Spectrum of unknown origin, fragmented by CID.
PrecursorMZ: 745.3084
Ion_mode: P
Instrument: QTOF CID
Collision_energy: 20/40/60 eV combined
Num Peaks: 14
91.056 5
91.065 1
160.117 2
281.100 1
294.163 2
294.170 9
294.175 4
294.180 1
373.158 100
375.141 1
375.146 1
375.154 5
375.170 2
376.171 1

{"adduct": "[2M+H]+", "formula": "C20H24N2O3S", "smiles": "CS(=O)(=O)Cc1ccc(C(=O)NC2CCN(Cc3ccccc3)C2)cc1"}
